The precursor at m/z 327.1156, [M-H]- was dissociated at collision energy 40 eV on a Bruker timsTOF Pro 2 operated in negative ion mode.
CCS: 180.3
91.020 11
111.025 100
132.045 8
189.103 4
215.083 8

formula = C18H17FN2O3
groups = amide, phenol, benzene ring, aryl fluoride
smiles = c1(C(=O)NC2CC2)ccc(C)c(NC(=O)c2c(O)cccc2F)c1
name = N-cyclopropyl-3-(2-fluoro-6-hydroxybenzamido)-4-methylbenzamide
